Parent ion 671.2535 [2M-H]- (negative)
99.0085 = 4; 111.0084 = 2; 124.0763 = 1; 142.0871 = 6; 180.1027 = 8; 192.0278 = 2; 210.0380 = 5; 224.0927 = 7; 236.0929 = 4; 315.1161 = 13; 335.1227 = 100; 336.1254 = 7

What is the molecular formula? C14H19F3N2O4. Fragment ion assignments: 335.1227 C14H18F3N2O4-, 315.1161 C14H17F2N2O4-, 180.1027 C10H14NO2-. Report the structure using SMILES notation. O=C(O)C1CCC(NC(=O)C2CC(=O)N(CC(F)(F)F)C2)CC1. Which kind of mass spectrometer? Bruker timsTOF Pro 2. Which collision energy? 60 eV. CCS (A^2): 254.5.
